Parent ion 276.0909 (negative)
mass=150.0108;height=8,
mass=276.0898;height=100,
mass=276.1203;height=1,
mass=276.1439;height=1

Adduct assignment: [M-H]-. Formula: C14H16ClN3O. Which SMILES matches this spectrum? C1(CNC(=O)c2cc3cc(Cl)ccc3[nH]2)CCNC1. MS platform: Orbitrap ID-X. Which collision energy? 20% (normalized).
